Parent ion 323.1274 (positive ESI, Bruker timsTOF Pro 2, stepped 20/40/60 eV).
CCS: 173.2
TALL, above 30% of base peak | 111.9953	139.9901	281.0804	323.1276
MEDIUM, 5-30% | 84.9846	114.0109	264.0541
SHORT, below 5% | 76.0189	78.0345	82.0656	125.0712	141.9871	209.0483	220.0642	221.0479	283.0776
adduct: [M+H]+
formula: C15H19ClN4O2
smiles: CC(C)N1C(=O)NC2CN(C(=O)c3ccncc3Cl)CCC21
